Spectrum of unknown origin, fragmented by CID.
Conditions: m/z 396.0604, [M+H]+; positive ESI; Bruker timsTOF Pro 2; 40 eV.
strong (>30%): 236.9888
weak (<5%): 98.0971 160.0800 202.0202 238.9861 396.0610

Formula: C17H18ClN3O2S2
Smiles: O=C(Nc1ccc(-c2ccc(Cl)s2)nc1)N1CCC2CCC(C1)S2=O
